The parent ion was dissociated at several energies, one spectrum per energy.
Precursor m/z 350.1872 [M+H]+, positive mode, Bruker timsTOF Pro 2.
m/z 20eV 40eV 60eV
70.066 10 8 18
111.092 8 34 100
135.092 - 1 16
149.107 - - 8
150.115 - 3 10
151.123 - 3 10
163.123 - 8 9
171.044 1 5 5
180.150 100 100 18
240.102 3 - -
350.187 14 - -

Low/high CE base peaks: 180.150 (C10H18N3+) / 111.092 (C6H11N2+).
FRAGMENTS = 180.150 C10H18N3+; 151.123 C9H15N2+; 135.092 C8H11N2+; 111.092 C6H11N2+; 70.066 C4H8N+
FORMULA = C21H23N3O2
SMILES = Cc1nn(C)c(C)c1C1CCCN1C(=O)c1ccc2ccccc2c1O
